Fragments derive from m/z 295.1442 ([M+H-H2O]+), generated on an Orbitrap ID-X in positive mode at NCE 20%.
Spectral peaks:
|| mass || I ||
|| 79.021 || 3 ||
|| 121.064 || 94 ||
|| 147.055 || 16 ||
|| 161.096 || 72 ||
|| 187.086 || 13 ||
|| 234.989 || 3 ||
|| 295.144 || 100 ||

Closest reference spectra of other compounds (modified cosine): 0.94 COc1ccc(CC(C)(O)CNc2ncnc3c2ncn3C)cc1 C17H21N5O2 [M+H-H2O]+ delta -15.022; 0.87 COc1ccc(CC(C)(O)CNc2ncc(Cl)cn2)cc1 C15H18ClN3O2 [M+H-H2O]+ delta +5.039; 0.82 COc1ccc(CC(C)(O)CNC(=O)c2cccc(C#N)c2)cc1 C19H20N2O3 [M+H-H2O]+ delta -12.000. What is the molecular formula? C18H20N2O3. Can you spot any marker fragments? 121.064 = methoxybenzyl. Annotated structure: c1cccc2oc(NCC(C)(O)Cc3ccc(OC)cc3)nc12.
